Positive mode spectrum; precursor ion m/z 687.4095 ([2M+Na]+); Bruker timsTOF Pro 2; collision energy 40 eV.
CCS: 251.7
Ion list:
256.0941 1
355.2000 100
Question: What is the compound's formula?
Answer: C19H28N2O3
Question: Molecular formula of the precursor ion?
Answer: C38H56N4NaO6+
Question: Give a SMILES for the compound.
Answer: CC1CCCCN1C(=O)NCC(C)(C)c1ccc2c(c1)OCCO2
